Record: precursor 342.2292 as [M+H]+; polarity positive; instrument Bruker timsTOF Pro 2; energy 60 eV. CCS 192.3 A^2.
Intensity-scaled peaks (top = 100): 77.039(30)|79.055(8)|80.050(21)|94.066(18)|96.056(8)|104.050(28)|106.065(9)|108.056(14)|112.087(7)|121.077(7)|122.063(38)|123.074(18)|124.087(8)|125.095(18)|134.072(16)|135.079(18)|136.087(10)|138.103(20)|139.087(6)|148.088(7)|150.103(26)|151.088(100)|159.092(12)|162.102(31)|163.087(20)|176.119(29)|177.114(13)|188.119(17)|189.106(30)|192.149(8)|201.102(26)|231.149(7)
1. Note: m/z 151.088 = C8H11N2O+
2. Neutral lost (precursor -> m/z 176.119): C9H14N2O
3. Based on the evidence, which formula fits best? C19H27N5O
4. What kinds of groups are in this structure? alcohol; pyridine; pyrrolidine
5. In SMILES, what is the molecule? Cc1cc(CO)cc(N2CC(c3nc(C(C)C)n[nH]3)C(C3CC3)C2)n1
